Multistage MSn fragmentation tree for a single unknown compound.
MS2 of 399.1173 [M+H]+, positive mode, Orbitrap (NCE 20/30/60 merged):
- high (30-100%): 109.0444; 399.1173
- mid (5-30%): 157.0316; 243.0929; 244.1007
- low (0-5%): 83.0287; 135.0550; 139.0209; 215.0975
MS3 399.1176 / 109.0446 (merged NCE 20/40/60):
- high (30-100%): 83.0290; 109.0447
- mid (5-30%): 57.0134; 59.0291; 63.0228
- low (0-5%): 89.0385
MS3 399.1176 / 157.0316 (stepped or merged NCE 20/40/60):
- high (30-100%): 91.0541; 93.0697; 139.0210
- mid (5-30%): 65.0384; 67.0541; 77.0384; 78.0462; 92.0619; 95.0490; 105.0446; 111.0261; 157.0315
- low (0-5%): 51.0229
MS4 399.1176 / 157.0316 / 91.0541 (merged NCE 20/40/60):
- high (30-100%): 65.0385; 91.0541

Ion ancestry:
C21H20FN2O3S+, minus C14H14N2O3S gives C7H6F+
C21H20FN2O3S+, minus C14H11FN2O gives C7H9O2S+, minus H2O2S gives C7H7+
What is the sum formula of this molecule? C21H19FN2O3S. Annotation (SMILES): Cc1ccc(S(=O)(=O)NN=Cc2ccc(OCc3ccccc3F)cc2)cc1.
